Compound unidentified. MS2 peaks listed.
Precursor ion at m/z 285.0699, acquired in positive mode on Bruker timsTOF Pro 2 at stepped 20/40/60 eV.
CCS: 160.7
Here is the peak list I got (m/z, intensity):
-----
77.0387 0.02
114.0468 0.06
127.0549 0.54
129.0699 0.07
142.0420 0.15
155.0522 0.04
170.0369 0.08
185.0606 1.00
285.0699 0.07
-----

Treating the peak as [M+H]+ leaves a neutral of 285.0699 - 1.0073 = 284.0626 Da.
45 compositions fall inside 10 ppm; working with C15H12N2O2S (+2.4 ppm; RDBE 11).
So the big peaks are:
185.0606 C12H9O2+, loss of C3H4N2S
170.0369 C11H6O2+, loss of C4H7N2S
142.0420 C10H6O+, loss of C5H7N2OS
129.0699 C10H9+, loss of C5H4N2O2S
127.0549 C10H7+, loss of C5H6N2O2S
114.0468 C9H6+, loss of C6H7N2O2S
Fragment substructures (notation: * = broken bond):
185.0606 *C(=O)c1cc2ccccc2cc1OC
170.0369 *Oc1cc2ccccc2cc1C(*)=O
142.0420 *Oc1cc2ccccc2cc1*
129.0699 *c1cc2ccccc2cc1*
All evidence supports C15H12N2O2S with the connectivity c1cnc(NC(=O)c2cc3ccccc3cc2OC)s1.
